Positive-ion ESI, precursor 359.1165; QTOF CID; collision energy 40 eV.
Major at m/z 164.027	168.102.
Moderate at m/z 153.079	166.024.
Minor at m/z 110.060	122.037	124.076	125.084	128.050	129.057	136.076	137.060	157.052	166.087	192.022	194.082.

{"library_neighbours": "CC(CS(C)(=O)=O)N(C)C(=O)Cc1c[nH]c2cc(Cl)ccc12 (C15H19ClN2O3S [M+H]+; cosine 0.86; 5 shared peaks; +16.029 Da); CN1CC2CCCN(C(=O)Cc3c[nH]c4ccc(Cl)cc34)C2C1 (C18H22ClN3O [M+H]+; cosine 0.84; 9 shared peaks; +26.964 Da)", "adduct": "[M+H]+", "formula": "C19H19ClN2O3", "name": "2-(5-chloro-1H-indol-3-yl)-N-(3,5-dimethoxyphenyl)-N-methylacetamide", "smiles": "COc1cc(OC)cc(N(C)C(=O)Cc2c[nH]c3ccc(Cl)cc23)c1"}
